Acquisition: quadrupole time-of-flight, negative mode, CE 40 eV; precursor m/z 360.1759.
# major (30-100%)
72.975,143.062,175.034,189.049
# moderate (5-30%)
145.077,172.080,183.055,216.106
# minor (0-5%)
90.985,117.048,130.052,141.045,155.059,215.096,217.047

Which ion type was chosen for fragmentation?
[M-H]-
Enter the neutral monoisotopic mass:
361.1824
Which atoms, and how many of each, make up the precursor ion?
C19H26N3O2S-
Dominant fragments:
216.106 C10H18NO2S-, 189.049 C10H9N2S-, 175.034 C9H7N2S-, 143.062 C9H7N2-, 72.975 C2HOS-
Which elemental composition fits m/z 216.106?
C10H18NO2S-
To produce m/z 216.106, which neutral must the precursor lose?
C9H8N2
What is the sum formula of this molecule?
C19H27N3O2S
Rings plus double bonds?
8
Substructures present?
amide, alcohol, thioether, benzene ring, imidazole
Which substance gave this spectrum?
2-{[1-(1H-1,3-benzodiazol-2-yl)ethyl]sulfanyl}-N-cyclohexyl-N-(2-hydroxyethyl)acetamide
Identify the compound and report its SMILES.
CC(SCC(=O)N(CCO)C1CCCCC1)c1nc2ccccc2[nH]1
